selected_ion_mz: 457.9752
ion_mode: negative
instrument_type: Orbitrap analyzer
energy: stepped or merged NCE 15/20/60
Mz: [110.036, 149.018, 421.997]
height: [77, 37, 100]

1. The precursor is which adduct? [M+Cl]-
2. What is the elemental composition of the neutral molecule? C17H12Cl3N5O2
3. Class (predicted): Benzenoids > Benzene and substituted derivatives > Benzophenones
4. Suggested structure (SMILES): NC(=O)c1nnn(Cc2cc(Cl)c(C(=O)c3ccc(Cl)cc3)c(Cl)c2)c1N
5. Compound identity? Carboxyamidotriazole
